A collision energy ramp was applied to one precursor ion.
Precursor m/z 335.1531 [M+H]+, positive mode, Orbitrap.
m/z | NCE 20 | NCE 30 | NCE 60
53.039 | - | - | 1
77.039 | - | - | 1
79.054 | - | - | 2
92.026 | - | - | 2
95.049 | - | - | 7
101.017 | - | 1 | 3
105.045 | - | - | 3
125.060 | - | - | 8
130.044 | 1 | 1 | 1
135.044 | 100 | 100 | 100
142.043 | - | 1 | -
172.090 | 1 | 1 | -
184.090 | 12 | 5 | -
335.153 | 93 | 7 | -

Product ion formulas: 184.090 C8H14N3S+, 135.044 C8H7O2+
Formula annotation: C16H22N4O2S
Give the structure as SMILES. CCCCn1c(CNC(=O)c2ccc(OC)cc2)nnc1SC
